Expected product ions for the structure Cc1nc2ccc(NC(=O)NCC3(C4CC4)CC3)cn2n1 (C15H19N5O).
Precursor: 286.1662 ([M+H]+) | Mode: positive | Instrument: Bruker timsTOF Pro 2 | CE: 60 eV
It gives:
81.0450, 14 [C4H5N2+] / 91.0293, 14 [C5H3N2+] / 106.0407, 32 / 107.0245, 32 / 108.0560, 12 / 119.0244, 42 / 134.0356, 26 / 175.0622, 100 [C8H7N4O+]
